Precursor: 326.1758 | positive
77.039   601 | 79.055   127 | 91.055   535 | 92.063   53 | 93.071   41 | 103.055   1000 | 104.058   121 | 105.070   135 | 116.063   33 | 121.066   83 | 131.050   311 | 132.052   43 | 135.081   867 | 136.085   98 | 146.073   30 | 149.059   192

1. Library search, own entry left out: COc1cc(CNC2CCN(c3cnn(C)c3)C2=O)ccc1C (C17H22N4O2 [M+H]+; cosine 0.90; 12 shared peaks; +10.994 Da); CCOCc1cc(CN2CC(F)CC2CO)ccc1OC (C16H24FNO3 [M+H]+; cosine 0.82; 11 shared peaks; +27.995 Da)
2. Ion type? [M+H]+
3. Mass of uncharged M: 325.1678
4. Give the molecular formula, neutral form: C20H23NO3
5. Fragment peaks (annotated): 135.081 C9H11O+, 131.050 C9H7O+, 103.055 C8H7+, 91.055 C7H7+, 77.039 C6H5+
6. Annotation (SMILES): COc1ccc2c(c1)N(C(=O)c1ccc(C)c(CO)c1)CCCC2
7. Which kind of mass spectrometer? Bruker timsTOF Pro 2
8. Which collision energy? 60 eV
9. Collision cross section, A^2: 182.5
